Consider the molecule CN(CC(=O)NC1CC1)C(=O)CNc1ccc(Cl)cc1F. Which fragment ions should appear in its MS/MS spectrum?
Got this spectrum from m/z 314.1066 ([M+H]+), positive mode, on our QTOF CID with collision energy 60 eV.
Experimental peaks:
mz: 74.015 i: 10
mz: 75.023 i: 21 id: C6H3+
mz: 76.031 i: 3
mz: 95.029 i: 5 id: C6H4F+
mz: 102.034 i: 34 id: C7H4N+
mz: 103.041 i: 8 id: C7H5N+
mz: 111.000 i: 70
mz: 122.040 i: 11 id: C7H5FN+
mz: 123.050 i: 6
mz: 129.998 i: 12 id: C6H4ClF+
mz: 130.041 i: 2
mz: 138.010 i: 8 id: C7H5ClN+
mz: 139.006 i: 4
mz: 156.002 i: 3 id: C7H4ClFN+
mz: 158.017 i: 100 id: C7H6ClFN+
